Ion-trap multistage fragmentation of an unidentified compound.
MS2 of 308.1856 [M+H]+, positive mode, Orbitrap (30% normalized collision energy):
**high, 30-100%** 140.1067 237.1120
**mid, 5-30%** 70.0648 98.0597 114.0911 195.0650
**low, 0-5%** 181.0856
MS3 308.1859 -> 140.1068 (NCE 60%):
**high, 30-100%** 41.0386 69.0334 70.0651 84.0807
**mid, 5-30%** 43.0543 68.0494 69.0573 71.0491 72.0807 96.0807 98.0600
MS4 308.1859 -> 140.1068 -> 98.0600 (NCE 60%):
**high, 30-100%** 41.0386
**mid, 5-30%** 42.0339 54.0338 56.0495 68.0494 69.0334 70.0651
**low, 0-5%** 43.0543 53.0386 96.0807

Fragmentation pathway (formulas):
C17H26NO4+ -(C9H12O3)-> C8H14NO+ -(C3H6)-> C5H8NO+
Composition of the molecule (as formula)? C17H25NO4. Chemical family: Organic oxygen compounds > Organooxygen compounds > Carbonyl compounds. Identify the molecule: Buflomedil. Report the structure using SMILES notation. c1c(OC)cc(OC)c(C(=O)CCCN2CCCC2)c1OC.
